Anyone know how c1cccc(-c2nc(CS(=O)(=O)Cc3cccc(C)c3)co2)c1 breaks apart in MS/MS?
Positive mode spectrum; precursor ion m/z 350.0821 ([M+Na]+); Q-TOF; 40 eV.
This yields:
103.055 100 C8H7+
105.070 17 C8H9+
123.118 2
130.065 11 C9H8N+
158.060 3 C10H8NO+
185.057 4
350.084 2 C18H17NNaO3S+
